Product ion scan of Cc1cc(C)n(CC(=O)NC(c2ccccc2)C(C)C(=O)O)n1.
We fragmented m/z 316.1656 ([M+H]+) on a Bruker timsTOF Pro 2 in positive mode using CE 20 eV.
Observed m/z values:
• (316.1657,100) (C17H22N3O3+)
• (154.0981,83) (C7H12N3O+)
• (242.1292,82) (C14H16N3O+)
• (180.0778,30)
• (298.1563,21) (C17H20N3O2+)
• (107.0497,16)
• (109.0765,15) (C6H9N2+)
• (145.0658,12) (C10H9O+)
CCS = 178.8
